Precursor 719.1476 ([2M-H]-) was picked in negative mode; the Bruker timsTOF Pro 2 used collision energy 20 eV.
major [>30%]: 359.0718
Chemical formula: C17H16N2O5S
Total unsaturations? 11
